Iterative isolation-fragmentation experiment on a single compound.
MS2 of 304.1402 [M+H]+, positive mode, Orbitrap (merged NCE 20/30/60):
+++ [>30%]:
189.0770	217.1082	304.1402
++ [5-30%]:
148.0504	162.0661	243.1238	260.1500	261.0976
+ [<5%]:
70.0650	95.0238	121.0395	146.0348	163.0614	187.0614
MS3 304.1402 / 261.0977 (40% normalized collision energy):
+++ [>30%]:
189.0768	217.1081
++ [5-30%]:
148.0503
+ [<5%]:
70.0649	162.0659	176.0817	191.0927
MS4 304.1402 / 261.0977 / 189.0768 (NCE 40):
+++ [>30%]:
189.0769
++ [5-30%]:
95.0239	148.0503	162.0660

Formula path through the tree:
C14H18N5O3+, minus C2H5N gives C12H13N4O3+, minus C3H4O2 gives C9H9N4O+
Formula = C14H17N5O3
Class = Diazinanes / Piperazines
Name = pipemidic acid
Smiles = CCn1cc(C(=O)O)c(=O)c2cnc(N3CCNCC3)nc21
